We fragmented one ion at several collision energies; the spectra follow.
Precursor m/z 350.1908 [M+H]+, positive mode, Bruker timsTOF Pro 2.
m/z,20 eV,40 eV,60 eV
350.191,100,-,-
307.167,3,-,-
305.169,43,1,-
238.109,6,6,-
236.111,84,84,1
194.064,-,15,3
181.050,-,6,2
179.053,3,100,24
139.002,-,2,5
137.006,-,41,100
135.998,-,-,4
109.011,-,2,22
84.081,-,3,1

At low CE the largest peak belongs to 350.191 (C18H28N3O2S+); by high CE, 137.006 (C7H5OS+) is largest.
Q: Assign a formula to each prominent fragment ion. 305.169 C17H25N2OS+, 236.111 C13H18NOS+, 194.064 C10H12NOS+, 179.053 C10H11OS+, 137.006 C7H5OS+, 109.011 C6H5S+
What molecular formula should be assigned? C18H27N3O2S
What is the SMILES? CC(C)Sc1ccc(C(=O)NCCCN2CCCC2C(N)=O)cc1
